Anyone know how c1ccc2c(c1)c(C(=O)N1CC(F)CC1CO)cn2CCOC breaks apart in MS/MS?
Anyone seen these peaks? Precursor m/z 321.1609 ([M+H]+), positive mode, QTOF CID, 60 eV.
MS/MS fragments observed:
#m/e,Abund,label
144.045,1000,C9H6NO+
116.050,419,C8H6N+
202.087,244,
129.057,195,C9H7N+
170.060,120,C11H8NO+
115.055,105,C6H8FO+
89.039,88,
158.061,77,
CCS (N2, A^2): 245.9
